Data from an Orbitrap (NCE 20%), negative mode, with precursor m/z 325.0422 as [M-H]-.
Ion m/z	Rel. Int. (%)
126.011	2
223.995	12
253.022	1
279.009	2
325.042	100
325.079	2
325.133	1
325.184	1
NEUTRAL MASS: 326.0507
FORMULA: C12H14N4O3S2
PRECURSOR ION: C12H13N4O3S2-
FRAGMENTS: 223.995 C8H6N3OS2-
SMILES: CCOC(=O)N1CCc2c(sc3[nH]c(=S)n(N)c(=O)c23)C1
